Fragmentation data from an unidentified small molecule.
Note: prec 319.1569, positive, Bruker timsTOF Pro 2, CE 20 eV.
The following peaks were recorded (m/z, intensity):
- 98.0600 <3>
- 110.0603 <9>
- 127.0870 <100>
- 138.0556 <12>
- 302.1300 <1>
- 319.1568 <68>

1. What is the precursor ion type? [M+H]+
2. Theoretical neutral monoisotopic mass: 318.1492
3. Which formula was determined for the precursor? C16H20FN4O2+
4. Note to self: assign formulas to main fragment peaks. 138.0556 C7H8NO2+, 127.0870 C6H11N2O+, 110.0603 C6H8NO+
5. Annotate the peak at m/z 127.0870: C6H11N2O+
6. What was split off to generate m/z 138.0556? C9H12FN3
7. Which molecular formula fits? C16H19FN4O2
8. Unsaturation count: 9
9. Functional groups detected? amide, tertiary amine, nitrile, benzene ring, pyrrolidine, aryl fluoride
10. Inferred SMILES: CN(Cc1cc(C#N)ccc1F)C(=O)CN1CCC(C(N)=O)C1
